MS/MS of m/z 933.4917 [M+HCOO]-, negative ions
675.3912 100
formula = C41H76O20
precursor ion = C42H77O22-
rdbe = 4
class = Fatty acyl glycosides
smiles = COC(=O)CC(CCCCCCCCCCCC(CCCCCC(C)OC1OC(CO)C(O)C(O)C1O)OC1OC(CO)C(O)C(O)C1O)OC1OC(CO)C(O)C(O)C1O
instrument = Orbitrap ID-X
collision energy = NCE 15
